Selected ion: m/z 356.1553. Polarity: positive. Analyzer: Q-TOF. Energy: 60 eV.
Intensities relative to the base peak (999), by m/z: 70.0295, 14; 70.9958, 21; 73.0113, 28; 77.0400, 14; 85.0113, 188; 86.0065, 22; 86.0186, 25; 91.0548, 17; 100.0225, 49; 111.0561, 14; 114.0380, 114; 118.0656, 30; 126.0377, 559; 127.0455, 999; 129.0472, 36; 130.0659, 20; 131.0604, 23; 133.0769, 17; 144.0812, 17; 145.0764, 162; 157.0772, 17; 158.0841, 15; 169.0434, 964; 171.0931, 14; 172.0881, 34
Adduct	[M+H]+
Neutral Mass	355.1467
Fragments	172.0881 C10H10N3+, 169.0434 C7H9N2OS+, 145.0764 C9H9N2+, 129.0472 C5H9N2S+, 127.0455 C6H9NS+, 126.0377 C6H8NS+, 114.0380 C5H8NS+, 100.0225 C4H6NS+
Formula	C18H21N5OS
Rdbe	11
Smiles	Cc1nc(C)c(CNC(=O)N2CCN(c3ccccc3C#N)CC2)s1
